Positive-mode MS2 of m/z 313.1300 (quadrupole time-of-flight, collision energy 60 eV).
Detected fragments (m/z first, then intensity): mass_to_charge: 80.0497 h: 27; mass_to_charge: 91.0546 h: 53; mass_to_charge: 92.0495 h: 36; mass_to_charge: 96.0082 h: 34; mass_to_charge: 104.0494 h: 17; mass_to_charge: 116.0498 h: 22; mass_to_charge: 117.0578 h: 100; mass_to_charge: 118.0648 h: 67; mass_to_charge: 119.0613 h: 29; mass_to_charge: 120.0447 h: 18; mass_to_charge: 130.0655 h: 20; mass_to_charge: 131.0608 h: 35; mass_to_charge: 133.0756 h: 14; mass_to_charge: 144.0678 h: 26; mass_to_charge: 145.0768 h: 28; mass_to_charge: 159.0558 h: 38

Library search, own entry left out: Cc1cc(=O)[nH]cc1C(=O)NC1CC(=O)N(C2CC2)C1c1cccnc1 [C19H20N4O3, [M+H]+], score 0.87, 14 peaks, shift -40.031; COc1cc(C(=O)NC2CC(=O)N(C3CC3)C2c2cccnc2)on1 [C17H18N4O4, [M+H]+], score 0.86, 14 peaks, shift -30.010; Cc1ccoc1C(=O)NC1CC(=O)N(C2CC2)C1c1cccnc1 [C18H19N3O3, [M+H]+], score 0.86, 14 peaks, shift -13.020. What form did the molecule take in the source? [M+H]+. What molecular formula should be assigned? C16H16N4O3. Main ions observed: 159.0558 C9H7N2O+, 131.0608 C8H7N2+, 118.0648 C8H8N+, 117.0578 C8H7N+, 92.0495 C6H6N+. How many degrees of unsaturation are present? 11. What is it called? N-[(2S,3R)-1-cyclopropyl-5-oxo-2-(pyridin-3-yl)pyrrolidin-3-yl]-1,2-oxazole-3-carboxamide. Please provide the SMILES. O=C(NC1CC(=O)N(C2CC2)C1c1cccnc1)c1ccon1.
